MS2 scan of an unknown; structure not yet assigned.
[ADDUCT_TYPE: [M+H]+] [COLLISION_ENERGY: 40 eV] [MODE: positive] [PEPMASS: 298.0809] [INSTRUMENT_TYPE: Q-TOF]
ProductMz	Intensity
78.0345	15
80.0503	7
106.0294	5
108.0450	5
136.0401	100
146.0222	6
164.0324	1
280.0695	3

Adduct [M+H]+ -> M = 298.0809 - 1.0073 = 297.0736 Da
Tolerance 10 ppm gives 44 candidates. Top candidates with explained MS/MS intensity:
C13H10F3N3O2 +3.7 ppm, 100%
C15H11N3O4 -4.5 ppm, 100%
C11H7N9O2 +4.6 ppm, 100%
C10H11N5O6 +9.1 ppm, 100%
Coverage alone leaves C13H10F3N3O2 and C15H11N3O4 tied. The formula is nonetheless C13H10F3N3O2 (+3.7 ppm, RDBE 9).
Subformula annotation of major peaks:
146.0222 C6H3F3N+, loss of C7H8N2O2
136.0401 C7H6NO2+, loss of C6H5F3N2
What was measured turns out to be COc1ncccc1C(=O)Nc1cc(C(F)(F)F)ccn1, i.e. C13H10F3N3O2.
